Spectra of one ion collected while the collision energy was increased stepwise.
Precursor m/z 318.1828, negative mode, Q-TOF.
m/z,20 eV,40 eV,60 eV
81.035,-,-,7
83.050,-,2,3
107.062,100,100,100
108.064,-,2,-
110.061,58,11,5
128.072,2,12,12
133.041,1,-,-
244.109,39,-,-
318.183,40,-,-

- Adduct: [M-H]-
- Molecular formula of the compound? C17H25N3O3
- What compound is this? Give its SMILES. Cc1cnccc1NC(=O)N1CCCC(C(=O)OC(C)(C)C)C1
